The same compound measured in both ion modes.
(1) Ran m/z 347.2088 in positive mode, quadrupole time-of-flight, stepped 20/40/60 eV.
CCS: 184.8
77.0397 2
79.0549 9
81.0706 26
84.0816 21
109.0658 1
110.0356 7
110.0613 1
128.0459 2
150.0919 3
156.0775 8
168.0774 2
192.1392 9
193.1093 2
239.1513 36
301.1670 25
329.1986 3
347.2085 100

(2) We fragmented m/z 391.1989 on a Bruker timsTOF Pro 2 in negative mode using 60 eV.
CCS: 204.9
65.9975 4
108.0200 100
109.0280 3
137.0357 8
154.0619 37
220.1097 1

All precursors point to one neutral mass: 346.2015 from 347.2088 as [M+H]+; 346.2007 from 391.1989 as [M+HCOO]-.
Formula	C18H26N4O3
Fragments	from the [M+H]+ precursor, 301.1670 C16H21N4O2+; 239.1513 C11H19N4O2+; 192.1392 C12H18NO+; 84.0816 C5H10N+; 81.0706 C6H9+
Smiles	CCOC(=O)c1c[nH]n(C2CCN(C(=O)C3CC=CCC3)CC2)c1=N
